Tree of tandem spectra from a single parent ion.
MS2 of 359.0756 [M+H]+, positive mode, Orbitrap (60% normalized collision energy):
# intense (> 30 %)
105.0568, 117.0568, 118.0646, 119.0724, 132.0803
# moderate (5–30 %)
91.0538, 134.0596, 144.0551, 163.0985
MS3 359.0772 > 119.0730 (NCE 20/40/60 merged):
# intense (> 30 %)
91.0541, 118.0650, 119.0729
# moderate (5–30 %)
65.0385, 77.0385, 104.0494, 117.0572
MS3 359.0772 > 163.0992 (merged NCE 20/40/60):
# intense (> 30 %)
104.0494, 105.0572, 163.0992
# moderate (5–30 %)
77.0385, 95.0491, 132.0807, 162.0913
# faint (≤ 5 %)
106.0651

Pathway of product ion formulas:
C16H15ClF3N2O2+ -(C8H6ClF3NO2)-> C8H9N+
C16H15ClF3N2O2+ -(C6H2ClF3NO)-> C10H13NO+
1. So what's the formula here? C16H14ClF3N2O2
2. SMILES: FC(F)(F)c1cnc(Oc2ccc(N3CCOCC3)cc2)c(Cl)c1
3. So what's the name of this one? 4-(4-{[3-chloro-5-(trifluoromethyl)-2-pyridinyl]oxy}phenyl)morpholine
